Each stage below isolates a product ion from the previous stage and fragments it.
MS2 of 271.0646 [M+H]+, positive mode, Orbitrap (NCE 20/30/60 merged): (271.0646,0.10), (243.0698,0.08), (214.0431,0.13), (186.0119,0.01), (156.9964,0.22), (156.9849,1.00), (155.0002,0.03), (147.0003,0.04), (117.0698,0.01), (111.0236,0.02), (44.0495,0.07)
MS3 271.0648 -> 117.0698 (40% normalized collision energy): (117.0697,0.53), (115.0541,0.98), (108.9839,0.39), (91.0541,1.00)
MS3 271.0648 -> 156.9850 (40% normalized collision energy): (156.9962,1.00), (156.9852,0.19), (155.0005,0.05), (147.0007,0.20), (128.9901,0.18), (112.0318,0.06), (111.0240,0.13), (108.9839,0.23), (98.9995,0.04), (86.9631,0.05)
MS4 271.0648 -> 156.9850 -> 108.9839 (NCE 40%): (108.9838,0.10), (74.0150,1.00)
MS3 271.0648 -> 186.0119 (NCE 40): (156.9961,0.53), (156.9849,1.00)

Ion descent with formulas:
C12H13ClFN2O2+ -(C5H10N2O)-> C7H3ClFO+ -(CHFO)-> C6H2Cl+
C12H13ClFN2O2+ -(C4H7NO)-> C8H6ClFNO+
Formula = C12H12ClFN2O2
Smiles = O=C1CN(C(=O)c2cccc(F)c2Cl)CCCN1
